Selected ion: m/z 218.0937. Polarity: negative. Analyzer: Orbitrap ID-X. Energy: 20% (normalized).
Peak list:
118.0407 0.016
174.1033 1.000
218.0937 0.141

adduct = [M-H]-
candidate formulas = C11H13N3O2 (+0.9 ppm), C8H14FN3O3 (-4.3 ppm), C6H14ClN7 (+4.8 ppm)
formula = C11H13N3O2
precursor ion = C11H12N3O2-
